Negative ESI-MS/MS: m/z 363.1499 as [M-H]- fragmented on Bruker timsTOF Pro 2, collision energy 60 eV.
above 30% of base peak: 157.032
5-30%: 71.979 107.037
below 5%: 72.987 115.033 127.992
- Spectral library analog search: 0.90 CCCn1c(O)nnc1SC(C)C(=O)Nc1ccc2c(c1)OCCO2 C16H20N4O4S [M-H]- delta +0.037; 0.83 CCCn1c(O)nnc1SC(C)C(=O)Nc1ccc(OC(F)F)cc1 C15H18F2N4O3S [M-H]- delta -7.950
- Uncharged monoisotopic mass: 364.1569
- State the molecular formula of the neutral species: C17H24N4O3S
- Calculated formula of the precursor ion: C17H23N4O3S-
- Any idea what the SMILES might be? CCCn1c(O)nnc1SC(C(=O)Nc1ccc(OC)cc1)C(C)C
